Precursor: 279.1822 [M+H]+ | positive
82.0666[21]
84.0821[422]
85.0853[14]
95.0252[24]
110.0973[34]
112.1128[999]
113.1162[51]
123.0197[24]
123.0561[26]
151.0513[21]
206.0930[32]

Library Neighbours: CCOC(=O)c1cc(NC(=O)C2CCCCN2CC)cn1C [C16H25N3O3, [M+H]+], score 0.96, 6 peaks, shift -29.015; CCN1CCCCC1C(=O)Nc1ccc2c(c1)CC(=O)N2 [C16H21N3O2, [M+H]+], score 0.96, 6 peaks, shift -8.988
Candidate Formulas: C14H22N4O2 (+2.3 ppm), C12H27N2O3P (-3.6 ppm), C9H23ClN8 (+5.4 ppm), C13H26O6 (+7.1 ppm), C11H26N4O2S (-9.8 ppm); 8 CHNOPSFCl formulas within 10 ppm
Formula: C14H22N4O2
Smiles: CCOc1cnc(C(=O)NC2CCCN(CC)C2)cn1
Instrument: Bruker timsTOF Pro 2
Collision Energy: 40 eV
Ccs: 175.2
